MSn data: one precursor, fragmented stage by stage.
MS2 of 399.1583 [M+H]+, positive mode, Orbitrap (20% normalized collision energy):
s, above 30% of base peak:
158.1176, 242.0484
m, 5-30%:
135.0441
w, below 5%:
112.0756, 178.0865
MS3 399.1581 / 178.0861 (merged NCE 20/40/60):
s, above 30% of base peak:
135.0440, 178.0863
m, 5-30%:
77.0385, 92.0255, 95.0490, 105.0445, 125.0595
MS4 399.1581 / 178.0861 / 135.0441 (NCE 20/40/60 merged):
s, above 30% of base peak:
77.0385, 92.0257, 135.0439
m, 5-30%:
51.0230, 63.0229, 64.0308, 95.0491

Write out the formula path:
C18H27N2O6S+, minus C8H15NO4S gives C10H12NO2+, minus C2H5N gives C8H7O2+
FORMULA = C18H26N2O6S
SMILES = CCOC(=O)C1CCN(S(=O)(=O)CCNC(=O)c2ccc(OC)cc2)CC1
